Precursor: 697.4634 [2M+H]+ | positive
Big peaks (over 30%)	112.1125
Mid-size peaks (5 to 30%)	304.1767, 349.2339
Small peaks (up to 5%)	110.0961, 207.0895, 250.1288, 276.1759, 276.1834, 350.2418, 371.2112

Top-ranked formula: C17H28N6O2. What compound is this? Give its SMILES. C1(C)CCN(CC(=O)N2Cc3nnc(C)n3CC2C(=O)N(C)C)CC1. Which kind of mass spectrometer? Bruker timsTOF Pro 2. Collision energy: 60 eV. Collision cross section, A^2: 262.8.
